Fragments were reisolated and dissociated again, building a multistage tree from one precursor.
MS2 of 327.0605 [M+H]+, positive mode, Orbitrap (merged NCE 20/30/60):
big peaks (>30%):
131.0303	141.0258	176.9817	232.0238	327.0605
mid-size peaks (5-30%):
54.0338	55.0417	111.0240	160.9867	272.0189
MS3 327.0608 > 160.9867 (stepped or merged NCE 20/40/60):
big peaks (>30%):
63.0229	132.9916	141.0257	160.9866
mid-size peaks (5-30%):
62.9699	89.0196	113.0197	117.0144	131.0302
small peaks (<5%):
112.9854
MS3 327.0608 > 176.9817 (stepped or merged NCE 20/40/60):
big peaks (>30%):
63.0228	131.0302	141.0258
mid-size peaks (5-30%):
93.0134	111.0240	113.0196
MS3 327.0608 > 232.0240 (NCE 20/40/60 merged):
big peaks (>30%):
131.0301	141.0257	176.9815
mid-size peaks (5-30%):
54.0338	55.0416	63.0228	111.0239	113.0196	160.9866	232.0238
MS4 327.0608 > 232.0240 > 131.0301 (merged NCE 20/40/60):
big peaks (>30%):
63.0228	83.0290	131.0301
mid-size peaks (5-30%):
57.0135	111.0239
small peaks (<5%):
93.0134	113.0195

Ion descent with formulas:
C14H13F2N2O3S+ -(C8H10N2O2)-> C6H3F2OS+
C14H13F2N2O3S+ -(C8H10N2O)-> C6H3F2O2S+
C14H13F2N2O3S+ -(C5H5NO)-> C9H8F2NO2S+
Determine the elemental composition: C14H12F2N2O3S. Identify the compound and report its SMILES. O=S(=O)(c1cc(F)cc(F)c1)N1CC(Oc2ccncc2)C1.
